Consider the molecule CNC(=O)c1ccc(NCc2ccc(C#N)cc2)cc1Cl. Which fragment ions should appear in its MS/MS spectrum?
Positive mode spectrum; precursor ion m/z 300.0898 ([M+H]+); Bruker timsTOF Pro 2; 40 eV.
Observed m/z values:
strong (>30%): 116.050
medium (5-30%): 269.048 89.039
weak (<5%): 152.998 140.027
